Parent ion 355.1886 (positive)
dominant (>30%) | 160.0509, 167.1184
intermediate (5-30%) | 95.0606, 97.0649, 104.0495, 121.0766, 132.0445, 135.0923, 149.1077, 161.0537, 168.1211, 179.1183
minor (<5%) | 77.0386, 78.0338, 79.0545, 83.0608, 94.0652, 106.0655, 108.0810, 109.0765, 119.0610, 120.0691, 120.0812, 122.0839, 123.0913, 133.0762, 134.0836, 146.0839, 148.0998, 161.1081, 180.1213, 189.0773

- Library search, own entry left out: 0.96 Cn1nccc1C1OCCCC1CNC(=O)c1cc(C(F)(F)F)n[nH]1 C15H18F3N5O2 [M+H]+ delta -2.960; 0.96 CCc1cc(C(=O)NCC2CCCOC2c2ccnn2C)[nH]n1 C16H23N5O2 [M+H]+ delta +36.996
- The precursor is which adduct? [M+H]+
- Best-fit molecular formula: C18H22N6O2
- MS2 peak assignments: 179.1183 C10H15N2O+, 167.1184 C9H15N2O+, 160.0509 C8H6N3O+, 135.0923 C8H11N2+, 95.0606 C5H7N2+
- Substructures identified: amide; benzene ring; pyrazole
- Inferred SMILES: Cn1nccc1C1OCCCC1CNC(=O)c1ccc2nnn(C)c2c1
- MS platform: Bruker timsTOF Pro 2
- Energy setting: 40 eV
- Collision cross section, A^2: 190.4
